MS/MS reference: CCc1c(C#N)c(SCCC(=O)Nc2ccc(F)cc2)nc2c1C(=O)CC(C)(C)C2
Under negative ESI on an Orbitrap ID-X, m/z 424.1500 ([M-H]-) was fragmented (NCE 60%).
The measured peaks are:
strong (>30%): 259.091
medium (5-30%): 217.080 243.060
weak (<5%): 57.975 177.049 244.068
